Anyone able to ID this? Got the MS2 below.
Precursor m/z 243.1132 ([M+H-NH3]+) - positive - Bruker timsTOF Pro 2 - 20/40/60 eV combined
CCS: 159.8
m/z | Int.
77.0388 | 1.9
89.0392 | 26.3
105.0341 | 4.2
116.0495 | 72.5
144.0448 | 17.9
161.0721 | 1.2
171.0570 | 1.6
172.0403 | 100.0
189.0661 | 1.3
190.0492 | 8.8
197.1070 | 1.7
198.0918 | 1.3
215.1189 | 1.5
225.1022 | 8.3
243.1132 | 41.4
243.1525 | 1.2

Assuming [M+H-NH3]+, what neutral mass results? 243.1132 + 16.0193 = 259.1325 Da.
Got 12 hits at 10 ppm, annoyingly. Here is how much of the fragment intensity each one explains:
C6H19ClFN7O +0.4 ppm, 66%
C14H17N3O2 +1.5 ppm, 96%
C11H18FN3O3 -2.9 ppm, 59%
C7H14FN9O +7.5 ppm, 54%
The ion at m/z 197.1070 discriminates the candidates: C14H17N3O2 gives C13H13N2+, while C6H19ClFN7O offers no subformula.
C14H17N3O2 (+1.5 ppm, RDBE 8) gives the best fit to the product ions.
Identify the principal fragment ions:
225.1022 C14H13N2O+, loss of water (H2O)
172.0403 C10H6NO2+, loss of C4H9N
144.0448 C9H6NO+, loss of C5H9NO
116.0495 C8H6N+, loss of C6H9NO2
Possible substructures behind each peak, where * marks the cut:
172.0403 *C(=O)c1coc(-c2ccccc2)n1
144.0448 *c1coc(-c2ccccc2)n1
The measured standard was N-(2-amino-2-methylpropyl)-2-phenyl-1,3-oxazole-4-carboxamide (C14H17N3O2), SMILES CC(C)(N)CNC(=O)c1coc(-c2ccccc2)n1.
